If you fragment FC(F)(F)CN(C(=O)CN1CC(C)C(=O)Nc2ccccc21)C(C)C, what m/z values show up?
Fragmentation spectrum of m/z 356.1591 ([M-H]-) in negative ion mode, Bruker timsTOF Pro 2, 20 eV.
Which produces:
abundant: 268.1455 [C16H18N3O-],296.1408 [C17H18N3O2-],316.1470 [C17H19FN3O2-]
less abundant: 215.0822 [C12H11N2O2-],228.1136 [C13H14N3O-],253.0856,336.1526 [C17H20F2N3O2-],356.1605 [C17H21F3N3O2-]
low abundance: 185.0593,273.0918
Collision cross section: 173.8
